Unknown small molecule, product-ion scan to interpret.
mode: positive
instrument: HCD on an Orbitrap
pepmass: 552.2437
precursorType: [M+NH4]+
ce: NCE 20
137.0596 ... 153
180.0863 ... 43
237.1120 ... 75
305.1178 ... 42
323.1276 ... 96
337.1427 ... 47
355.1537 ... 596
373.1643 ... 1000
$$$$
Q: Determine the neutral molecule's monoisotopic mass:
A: 534.2101
Q: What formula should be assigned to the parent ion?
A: C27H38NO11+
Q: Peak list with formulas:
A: 373.1643 C21H25O6+, 355.1537 C21H23O5+, 137.0596 C8H9O2+
Q: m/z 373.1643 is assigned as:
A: C21H25O6+
Q: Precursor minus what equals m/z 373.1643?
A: C6H13NO5
Q: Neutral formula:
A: C27H34O11
Q: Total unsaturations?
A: 11
Q: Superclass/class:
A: Lignans, neolignans and related compounds / Lignan glycosides
Q: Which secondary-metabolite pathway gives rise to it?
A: Shikimates and Phenylpropanoids > Lignans > Dibenzylbutyrolactone lignans
Q: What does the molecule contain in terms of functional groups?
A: lactone; alcohol; methoxy; glycoside; benzene ring
Q: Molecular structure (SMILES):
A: COc1ccc(CC2C(=O)OCC2Cc2ccc(OC3OC(CO)C(O)C(O)C3O)c(OC)c2)cc1OC
Q: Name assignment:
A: Styraxlignolide f
Q: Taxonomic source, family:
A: Styracaceae
